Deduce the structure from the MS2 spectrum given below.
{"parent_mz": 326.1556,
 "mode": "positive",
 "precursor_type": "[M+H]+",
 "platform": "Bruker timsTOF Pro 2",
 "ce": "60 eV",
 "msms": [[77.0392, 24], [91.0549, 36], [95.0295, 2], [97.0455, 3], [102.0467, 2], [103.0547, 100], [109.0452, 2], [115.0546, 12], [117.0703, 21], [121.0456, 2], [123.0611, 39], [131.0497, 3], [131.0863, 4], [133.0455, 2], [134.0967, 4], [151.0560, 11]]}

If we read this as [M+H]+, the neutral should be 326.1556 - 1.0073 = 325.1483 Da.
The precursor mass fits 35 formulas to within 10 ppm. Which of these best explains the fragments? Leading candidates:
C13H20FN7S -0.5 ppm, 100%
C20H20FNO2 +1.6 ppm, 100%
C17H21F2NO3 -1.9 ppm, 100%
C15H21ClFN5 +4.2 ppm, 100%
C16H16FN7 +9.8 ppm, 100%
Candidates C20H20FNO2 and C16H16FN7 explain the spectrum equally; C20H20FNO2 is correct (+1.6 ppm, RDBE 11).
Here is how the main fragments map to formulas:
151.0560 C9H8FO+, loss of C11H13NO
123.0611 C8H8F+, loss of C12H13NO2
117.0703 C9H9+, loss of C11H12FNO2
115.0546 C9H7+, loss of C11H14FNO2
103.0547 C8H7+, loss of C12H14FNO2
Solution: N-[(4S)-8-fluoro-3,4-dihydro-2H-1-benzopyran-4-yl]-2-[(1S,2R)-2-phenylcyclopropyl]acetamide (C20H20FNO2), SMILES O=C(CC1CC1c1ccccc1)NC1CCOc2c(F)cccc21.
